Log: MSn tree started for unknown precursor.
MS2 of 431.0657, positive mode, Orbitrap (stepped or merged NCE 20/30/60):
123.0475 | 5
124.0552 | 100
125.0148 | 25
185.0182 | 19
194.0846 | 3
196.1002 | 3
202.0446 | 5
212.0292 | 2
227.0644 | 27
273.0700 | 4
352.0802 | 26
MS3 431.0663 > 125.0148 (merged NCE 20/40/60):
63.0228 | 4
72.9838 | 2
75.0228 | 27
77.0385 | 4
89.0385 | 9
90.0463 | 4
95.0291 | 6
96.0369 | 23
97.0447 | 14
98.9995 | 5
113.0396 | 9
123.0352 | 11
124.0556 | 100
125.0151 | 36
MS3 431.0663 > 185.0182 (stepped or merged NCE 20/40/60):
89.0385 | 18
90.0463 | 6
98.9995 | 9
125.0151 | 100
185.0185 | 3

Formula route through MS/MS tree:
C18H21ClFN2O3S2+ -(C11H15ClO2S)-> C7H6FN2OS+
{"adduct": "[M+H]+", "formula": "C18H20ClFN2O3S2", "smiles": "C(SCCNC(=O)CN(c1ccc(F)cc1)S(C)(=O)=O)c1cccc(Cl)c1"}
